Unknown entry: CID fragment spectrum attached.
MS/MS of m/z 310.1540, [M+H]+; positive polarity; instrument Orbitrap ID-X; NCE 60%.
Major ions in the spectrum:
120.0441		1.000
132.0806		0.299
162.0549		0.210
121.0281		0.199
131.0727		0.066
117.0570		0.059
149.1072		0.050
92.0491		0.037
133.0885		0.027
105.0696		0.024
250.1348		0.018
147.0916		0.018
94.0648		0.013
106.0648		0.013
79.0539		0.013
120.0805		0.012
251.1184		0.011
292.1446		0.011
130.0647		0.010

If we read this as [M+H]+, the neutral should be 310.1540 - 1.0073 = 309.1467 Da.
Accurate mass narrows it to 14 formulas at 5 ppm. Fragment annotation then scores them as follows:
C13H20ClN7 -0.5 ppm, 79%
C11H16FN9O +1.7 ppm, 79%
C8H17F2N9O2 -2.0 ppm, 43%
C18H19N3O2 -3.2 ppm, 100%
C16H18F3N3 +4.7 ppm, 31%
The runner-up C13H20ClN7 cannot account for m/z 292.1446, which C18H19N3O2 explains as C18H18N3O+.
Fragment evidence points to C18H19N3O2; deviation -3.2 ppm, 11 rings plus double bonds.
Fragment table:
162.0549 C9H8NO2+, loss of C9H12N2
149.1072 C9H13N2+, loss of C9H7NO2
132.0806 C9H10N+, loss of C9H10N2O2
131.0727 C9H9N+, loss of C9H11N2O2
120.0441 C7H6NO+, loss of C11H14N2O
117.0570 C8H7N+, loss of C10H13N2O2
92.0491 C6H6N+, loss of C12H14N2O2
Which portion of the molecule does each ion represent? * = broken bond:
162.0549 *C(=O)c1ccc(NC(C)=O)cc1
149.1072 *NCc1ccc(C2CC2)nc1
132.0806 *Cc1ccc(C2CC2)nc1
131.0727 *Cc1ccc(C2CC2)nc1
Structure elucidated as CC(=O)Nc1ccc(C(=O)NCc2ccc(C3CC3)nc2)cc1; its formula is C18H19N3O2.
